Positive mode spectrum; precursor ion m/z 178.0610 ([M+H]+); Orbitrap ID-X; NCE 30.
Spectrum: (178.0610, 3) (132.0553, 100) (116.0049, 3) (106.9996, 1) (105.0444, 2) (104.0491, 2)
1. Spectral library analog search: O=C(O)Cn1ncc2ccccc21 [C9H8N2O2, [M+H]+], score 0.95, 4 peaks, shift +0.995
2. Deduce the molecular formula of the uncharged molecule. C8H7N3O2
3. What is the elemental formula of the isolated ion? C8H8N3O2+
4. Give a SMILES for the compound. O=C(O)Cn1ncc2cccnc21
